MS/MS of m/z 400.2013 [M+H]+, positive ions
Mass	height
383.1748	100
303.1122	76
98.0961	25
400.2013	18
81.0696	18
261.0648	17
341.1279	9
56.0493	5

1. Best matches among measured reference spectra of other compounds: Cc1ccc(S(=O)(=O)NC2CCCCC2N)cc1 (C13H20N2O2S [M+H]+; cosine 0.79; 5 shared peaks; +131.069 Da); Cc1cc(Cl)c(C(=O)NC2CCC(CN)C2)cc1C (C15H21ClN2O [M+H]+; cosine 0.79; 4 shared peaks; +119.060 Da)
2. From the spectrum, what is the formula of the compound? C20H26ClN7
3. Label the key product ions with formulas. 383.1748 C20H24ClN6+; 303.1122 C14H16ClN6+; 98.0961 C6H12N+
4. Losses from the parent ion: H3N (ammonia) to 383.1748
5. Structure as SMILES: c1ccc(Cl)cc1Nc1nc(NC2CCCCC2N)nc2c1ncn2C(C)C
6. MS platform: Orbitrap ID-X
7. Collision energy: NCE 30
